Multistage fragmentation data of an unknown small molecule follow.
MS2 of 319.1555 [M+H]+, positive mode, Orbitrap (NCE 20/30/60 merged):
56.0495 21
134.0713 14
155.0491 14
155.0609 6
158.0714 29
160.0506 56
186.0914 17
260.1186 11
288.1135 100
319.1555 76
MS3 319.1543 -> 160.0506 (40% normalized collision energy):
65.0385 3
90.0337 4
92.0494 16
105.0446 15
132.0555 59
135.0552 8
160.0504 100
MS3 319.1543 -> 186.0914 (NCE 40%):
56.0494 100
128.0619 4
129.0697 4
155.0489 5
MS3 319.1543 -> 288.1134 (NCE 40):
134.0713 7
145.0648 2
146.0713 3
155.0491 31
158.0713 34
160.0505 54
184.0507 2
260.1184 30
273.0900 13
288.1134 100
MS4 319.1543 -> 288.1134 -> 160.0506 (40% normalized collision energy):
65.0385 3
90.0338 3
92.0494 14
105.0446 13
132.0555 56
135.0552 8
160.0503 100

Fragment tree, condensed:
C19H19N4O+ -(C7H7N3)-> C12H12NO+
C19H19N4O+ -(CH5N)-> C18H14N3O+
FORMULA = C19H18N4O
NAME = N,2-dimethyl-4-phenyl-1,4-dihydropyrimido[1,2-a]benzimidazole-3-carboxamide
SMILES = CNC(=O)C1=C(C)Nc2nc3ccccc3n2C1c1ccccc1
